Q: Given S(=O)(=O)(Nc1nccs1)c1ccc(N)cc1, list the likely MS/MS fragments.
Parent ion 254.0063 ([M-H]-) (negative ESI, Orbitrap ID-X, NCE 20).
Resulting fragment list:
156.012 100
254.005 61
97.994 40
